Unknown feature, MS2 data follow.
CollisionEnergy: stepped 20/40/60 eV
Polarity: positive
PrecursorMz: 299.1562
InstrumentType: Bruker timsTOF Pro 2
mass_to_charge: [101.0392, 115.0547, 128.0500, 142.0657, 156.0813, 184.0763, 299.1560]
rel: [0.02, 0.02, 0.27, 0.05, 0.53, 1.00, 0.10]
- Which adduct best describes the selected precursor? [M+H]+
- Note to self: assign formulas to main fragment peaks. 184.0763 C12H10NO+, 156.0813 C11H10N+, 142.0657 C10H8N+, 128.0500 C9H6N+
- Neutral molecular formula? C18H19FN2O
- Assigned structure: O=C(CCc1ccc2ccccc2n1)N1CC2C(CF)C2C1
